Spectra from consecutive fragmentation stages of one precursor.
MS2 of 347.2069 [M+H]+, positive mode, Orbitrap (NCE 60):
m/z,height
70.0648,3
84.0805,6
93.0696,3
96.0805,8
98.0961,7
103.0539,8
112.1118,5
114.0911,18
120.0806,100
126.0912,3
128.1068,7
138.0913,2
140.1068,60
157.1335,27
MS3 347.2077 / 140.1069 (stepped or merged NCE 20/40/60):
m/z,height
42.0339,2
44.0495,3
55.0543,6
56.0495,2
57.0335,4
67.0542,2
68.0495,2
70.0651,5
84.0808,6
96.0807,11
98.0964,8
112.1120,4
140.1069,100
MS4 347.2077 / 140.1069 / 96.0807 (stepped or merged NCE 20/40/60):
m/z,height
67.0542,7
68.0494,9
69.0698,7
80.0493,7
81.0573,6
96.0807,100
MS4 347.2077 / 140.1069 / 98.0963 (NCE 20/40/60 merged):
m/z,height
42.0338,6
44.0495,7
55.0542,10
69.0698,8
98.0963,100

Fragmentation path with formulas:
C18H27N4O3+, minus C10H13N3O2 gives C8H14NO+, minus C2H4O gives C6H10N+
C18H27N4O3+, minus C10H13N3O2 gives C8H14NO+, minus C2H2O gives C6H12N+
Formula	C18H26N4O3
Smiles	NC(=O)NC(Cc1ccccc1)C(=O)NCC1CN2CCCC2CO1
